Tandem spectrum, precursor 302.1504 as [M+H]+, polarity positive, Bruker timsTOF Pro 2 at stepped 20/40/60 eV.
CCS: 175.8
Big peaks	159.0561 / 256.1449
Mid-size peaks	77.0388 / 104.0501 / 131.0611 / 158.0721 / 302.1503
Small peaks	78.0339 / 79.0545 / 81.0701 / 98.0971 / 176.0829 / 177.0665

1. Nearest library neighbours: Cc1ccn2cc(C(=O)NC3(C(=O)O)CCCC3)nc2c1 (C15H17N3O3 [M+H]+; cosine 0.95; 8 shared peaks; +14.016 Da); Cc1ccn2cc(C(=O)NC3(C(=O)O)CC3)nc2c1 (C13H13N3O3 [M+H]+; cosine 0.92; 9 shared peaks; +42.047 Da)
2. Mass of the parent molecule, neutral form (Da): 301.1426
3. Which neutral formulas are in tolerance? C16H19N3O3 (+1.6 ppm), C13H20FN3O4 (-2.2 ppm), C11H19F4N3O2 (+5.9 ppm), C16H19F4N (-7.4 ppm); 31 CHNOPSFCl formulas within 10 ppm
4. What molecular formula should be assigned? C16H19N3O3
5. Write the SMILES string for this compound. Cc1ccn2cc(C(=O)NC3(C(=O)O)CCCCC3)nc2c1
